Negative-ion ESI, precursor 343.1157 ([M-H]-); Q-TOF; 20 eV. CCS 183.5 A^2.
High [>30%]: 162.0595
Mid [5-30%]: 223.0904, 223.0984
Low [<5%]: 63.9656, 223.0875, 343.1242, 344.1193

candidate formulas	C15H24N2O3S2 (+0.4 ppm), C17H25ClO3S (+4.9 ppm), C17H22F2O3S (-8.1 ppm); 77 CHNOPSFCl formulas within 10 ppm
formula	C15H24N2O3S2
fragments	223.0904 C11H15N2OS-; 162.0595 C6H12NO2S-
rdbe	5
name	2,3-dimethyl-N-[1-(5-methylthiophen-2-yl)propan-2-yl]-1,1-dioxo-1lambda6-thiomorpholine-4-carboxamide
smiles	Cc1ccc(CC(C)NC(=O)N2CCS(=O)(=O)C(C)C2C)s1
